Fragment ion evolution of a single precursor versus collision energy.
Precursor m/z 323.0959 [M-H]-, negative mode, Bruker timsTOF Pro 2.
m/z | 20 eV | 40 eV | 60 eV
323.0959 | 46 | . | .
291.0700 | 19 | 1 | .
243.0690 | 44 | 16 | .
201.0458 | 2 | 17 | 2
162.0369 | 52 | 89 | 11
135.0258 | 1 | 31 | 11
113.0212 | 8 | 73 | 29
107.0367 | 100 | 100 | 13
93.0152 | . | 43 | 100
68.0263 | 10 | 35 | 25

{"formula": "C14H14F2N4O3", "smiles": "C(C(=O)NC(C)(C(=O)OC)c1cc(F)ccc1F)n1cncn1"}
